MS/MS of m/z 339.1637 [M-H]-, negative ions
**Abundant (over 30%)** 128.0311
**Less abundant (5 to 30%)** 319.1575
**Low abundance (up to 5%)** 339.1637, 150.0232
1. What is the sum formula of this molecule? C16H22F2N4O2
2. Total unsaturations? 7
3. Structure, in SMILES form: CN(C)C(=O)N1CCC(CNC(=O)Nc2c(F)cccc2F)CC1
4. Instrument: Orbitrap ID-X
5. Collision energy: NCE 30%
